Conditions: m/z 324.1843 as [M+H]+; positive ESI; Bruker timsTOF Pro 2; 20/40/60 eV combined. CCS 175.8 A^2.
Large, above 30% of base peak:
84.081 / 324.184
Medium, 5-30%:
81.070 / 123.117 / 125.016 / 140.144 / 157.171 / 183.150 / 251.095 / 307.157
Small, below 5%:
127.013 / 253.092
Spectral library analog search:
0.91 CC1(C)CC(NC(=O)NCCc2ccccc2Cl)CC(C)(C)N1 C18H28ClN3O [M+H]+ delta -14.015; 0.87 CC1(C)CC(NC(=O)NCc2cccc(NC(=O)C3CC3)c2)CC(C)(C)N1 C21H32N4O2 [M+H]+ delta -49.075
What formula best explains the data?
C17H26ClN3O
Which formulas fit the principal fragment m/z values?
251.095 C13H16ClN2O+, 183.150 C10H19N2O+, 157.171 C9H21N2+, 140.144 C9H18N+, 125.016 C7H6Cl+, 123.117 C9H15+, 84.081 C5H10N+, 81.070 C6H9+
Any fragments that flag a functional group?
125.016 = chlorobenzyl, 84.081 = tetrahydropyridinium (piperidine type)
Proposed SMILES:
CC1(C)CC(NC(=O)NCc2ccccc2Cl)CC(C)(C)N1
